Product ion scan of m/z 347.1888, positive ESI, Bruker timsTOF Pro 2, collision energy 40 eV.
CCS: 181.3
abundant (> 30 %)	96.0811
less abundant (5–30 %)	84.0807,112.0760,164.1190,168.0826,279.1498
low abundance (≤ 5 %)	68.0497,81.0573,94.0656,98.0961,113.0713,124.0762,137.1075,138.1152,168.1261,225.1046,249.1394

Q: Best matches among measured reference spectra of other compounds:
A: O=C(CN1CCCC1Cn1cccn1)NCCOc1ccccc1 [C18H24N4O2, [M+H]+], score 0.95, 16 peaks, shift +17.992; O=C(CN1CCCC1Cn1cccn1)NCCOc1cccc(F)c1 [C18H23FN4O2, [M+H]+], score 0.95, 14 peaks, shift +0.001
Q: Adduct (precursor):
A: [M+H]+
Q: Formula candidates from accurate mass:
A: C18H23FN4O2 (+2.9 ppm), C15H27ClF4N2 (+4.7 ppm), C10H27FN6O4S (+4.8 ppm), C11H20F2N10O (+7.4 ppm), C21H30S2 (+7.6 ppm); 42 CHNOPSFCl formulas within 10 ppm
Q: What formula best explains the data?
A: C18H23FN4O2
Q: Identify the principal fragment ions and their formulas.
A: 279.1498 C15H20FN2O2+, 168.0826 C9H11FNO+, 113.0713 C5H9N2O+, 112.0760 C6H10NO+, 96.0811 C6H10N+, 84.0807 C5H10N+
Q: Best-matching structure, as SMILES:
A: O=C(CN1CCCC1Cn1cccn1)NCCOc1ccc(F)cc1
